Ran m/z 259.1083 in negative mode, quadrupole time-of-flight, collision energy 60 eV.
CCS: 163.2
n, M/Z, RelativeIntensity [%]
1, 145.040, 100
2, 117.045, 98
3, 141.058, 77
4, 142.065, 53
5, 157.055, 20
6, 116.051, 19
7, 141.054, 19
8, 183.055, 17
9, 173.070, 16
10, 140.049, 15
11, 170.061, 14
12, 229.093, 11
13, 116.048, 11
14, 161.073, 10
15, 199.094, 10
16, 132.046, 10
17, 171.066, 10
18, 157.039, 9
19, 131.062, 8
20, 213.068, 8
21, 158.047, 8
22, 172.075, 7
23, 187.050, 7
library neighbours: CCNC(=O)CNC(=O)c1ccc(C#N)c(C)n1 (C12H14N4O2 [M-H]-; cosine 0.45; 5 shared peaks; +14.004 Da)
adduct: [M-H]-
candidate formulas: C12H18F2N2S (-1.2 ppm), C9H17ClN6O (+1.3 ppm), C14H16N2O3 (-2.0 ppm), C9H19F3N2OS (-5.5 ppm); 17 CHNOPSFCl formulas within 10 ppm
formula: C14H16N2O3
smiles: C1c2c(NC(=O)C3(C)COC3)cccc2C(=O)N1C
